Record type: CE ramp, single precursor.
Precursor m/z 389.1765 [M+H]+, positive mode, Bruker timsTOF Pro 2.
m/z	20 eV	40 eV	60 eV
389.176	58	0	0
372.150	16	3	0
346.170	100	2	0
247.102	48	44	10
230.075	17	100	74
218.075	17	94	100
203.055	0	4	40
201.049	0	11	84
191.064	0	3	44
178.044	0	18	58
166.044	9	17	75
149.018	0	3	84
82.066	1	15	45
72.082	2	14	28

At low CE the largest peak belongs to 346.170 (C17H24N5OS+); by high CE, 218.075 (C11H12N3S+) is largest.
Q: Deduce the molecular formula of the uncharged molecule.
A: C18H24N6O2S
Q: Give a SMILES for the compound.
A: CCCC(NC(N)=O)C(=O)N1CC2C(C1)C2Nc1ncnc2scc(C)c12
